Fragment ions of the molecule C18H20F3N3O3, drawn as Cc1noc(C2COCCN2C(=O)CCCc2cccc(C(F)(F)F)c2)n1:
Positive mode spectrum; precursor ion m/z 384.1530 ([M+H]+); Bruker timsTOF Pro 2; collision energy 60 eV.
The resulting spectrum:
86.0608 | 338 <C4H8NO+>; 109.0456 | 101; 128.0627 | 24; 159.0425 | 1000 <C8H6F3+>; 177.0520 | 118
CCS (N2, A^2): 176.2
